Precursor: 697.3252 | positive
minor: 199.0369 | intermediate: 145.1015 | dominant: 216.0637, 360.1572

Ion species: [2M+Na]+. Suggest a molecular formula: C21H23NO3. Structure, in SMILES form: CC1(NC(=O)CCc2ccccc2C(=O)O)CCCc2ccccc21. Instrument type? Bruker timsTOF Pro 2. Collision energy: 60 eV. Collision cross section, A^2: 253.4.
